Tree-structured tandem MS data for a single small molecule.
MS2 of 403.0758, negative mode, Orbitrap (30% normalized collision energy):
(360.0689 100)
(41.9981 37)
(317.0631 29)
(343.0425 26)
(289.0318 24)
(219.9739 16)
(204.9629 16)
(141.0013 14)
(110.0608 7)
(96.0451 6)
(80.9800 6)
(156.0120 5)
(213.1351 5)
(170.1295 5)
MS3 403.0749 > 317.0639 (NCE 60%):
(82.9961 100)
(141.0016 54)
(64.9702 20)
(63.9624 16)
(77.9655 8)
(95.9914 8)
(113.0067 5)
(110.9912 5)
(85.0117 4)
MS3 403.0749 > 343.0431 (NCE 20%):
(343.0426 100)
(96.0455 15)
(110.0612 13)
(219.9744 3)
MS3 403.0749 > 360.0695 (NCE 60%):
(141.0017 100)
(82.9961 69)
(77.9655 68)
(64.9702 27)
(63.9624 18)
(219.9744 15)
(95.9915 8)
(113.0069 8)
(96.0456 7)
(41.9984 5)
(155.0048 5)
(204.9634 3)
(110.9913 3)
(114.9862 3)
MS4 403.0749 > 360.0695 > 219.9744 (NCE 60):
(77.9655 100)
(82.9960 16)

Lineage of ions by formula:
C14H19N4O6S2- -(C2H2N2O2)-> C12H17N2O4S2-
C14H19N4O6S2- -(CH4N2O)-> C13H15N2O5S2-
C14H19N4O6S2- -(CHNO)-> C13H18N3O5S2- -(C7H12N2O)-> C6H6NO4S2-
Q: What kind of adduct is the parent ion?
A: [M-H]-
Q: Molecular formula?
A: C14H20N4O6S2
Q: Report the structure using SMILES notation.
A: COC(=O)c1csc(S(=O)(=O)N2CCN(C(C)C(=O)NC(N)=O)CC2)c1
